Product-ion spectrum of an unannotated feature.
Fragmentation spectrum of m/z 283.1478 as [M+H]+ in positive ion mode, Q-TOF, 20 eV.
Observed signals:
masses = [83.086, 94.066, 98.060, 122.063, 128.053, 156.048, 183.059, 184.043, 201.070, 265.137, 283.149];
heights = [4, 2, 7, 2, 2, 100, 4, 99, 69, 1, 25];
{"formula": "C14H22N2O2S", "smiles": "CCC1(NC(=O)C2CSC3(C)CCC(=O)N23)CCC1"}
